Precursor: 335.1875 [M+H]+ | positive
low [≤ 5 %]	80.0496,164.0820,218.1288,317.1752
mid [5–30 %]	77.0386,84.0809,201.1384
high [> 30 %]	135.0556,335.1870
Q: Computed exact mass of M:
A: 334.1794
Q: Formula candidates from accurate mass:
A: C17H23FN4O2 (-0.8 ppm), C9H25ClF2N8O (-1.7 ppm), C20H22N4O (+2.6 ppm), C9H24F2N6O5 (+7.8 ppm); 31 CHNOPSFCl formulas within 10 ppm
Q: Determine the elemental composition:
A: C20H22N4O
Q: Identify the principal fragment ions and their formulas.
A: 218.1288 C12H16N3O+; 201.1384 C13H17N2+; 135.0556 C7H7N2O+; 84.0809 C5H10N+; 77.0386 C6H5+
Q: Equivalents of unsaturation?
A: 12
Q: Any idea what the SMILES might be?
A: O=C(c1n[nH]c2c1CCC2)N1CCC(c2c[nH]c3ccccc23)CC1
Q: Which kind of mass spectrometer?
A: Bruker timsTOF Pro 2
Q: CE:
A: stepped 20/40/60 eV
Q: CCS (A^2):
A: 186.4
